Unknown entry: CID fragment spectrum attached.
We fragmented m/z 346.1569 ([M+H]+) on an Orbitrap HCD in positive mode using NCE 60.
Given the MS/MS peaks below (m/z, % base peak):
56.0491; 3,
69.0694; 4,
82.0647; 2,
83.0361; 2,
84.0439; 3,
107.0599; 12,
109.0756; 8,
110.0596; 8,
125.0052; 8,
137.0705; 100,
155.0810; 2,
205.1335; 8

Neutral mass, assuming [M+H]+: 346.1569 - 1.0073 = 345.1496 Da.
5 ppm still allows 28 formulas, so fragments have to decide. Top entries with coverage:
C11H20FN9OS +0.2 ppm, 94%
C15H21F2N3O4 -1.1 ppm, 95%
C18H20FN3O3 +2.2 ppm, 95%
C18H23N3O2S -4.3 ppm, 95%
Fragment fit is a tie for C18H23N3O2S and C15H21F2N3O4. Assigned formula C18H23N3O2S (-4.3 ppm, RDBE 9).
Fragment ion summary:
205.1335 C12H17N2O+, loss of C6H7NOS
137.0705 C7H9N2O+, loss of C11H15NOS
125.0052 C6H5OS+, loss of C12H19N3O
109.0756 C6H9N2+, loss of C12H15NO2S
107.0599 C6H7N2+, loss of C12H17NO2S
Fragments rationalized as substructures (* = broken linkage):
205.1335 *Cc1nn(C2CCCC2)c2c1COCC2
137.0705 *Cc1nn(*)c2c1COCC2
125.0052 *C(=O)c1cc(C)cs1
Verdict: Cc1csc(C(=O)NCc2nn(C3CCCC3)c3c2COCC3)c1 (formula C18H23N3O2S).
